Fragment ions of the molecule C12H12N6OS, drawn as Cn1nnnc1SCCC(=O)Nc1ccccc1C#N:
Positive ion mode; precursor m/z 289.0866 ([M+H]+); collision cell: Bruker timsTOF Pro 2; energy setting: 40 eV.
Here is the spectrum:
30-100%: [173.0713 [C10H9N2O+]	155.0609 [C10H7N2+]	119.0606 [C7H7N2+]]
5-30%: [130.0653 [C9H8N+]	156.0447 [C10H6NO+]	120.0448 [C7H6NO+]	74.0067 [C2H4NS+]	117.0238 [C2H5N4S+]	92.0505 [C6H6N+]	171.0342 [C5H7N4OS+]	102.0342 [C7H4N+]	130.0291 [C8H4NO+]]
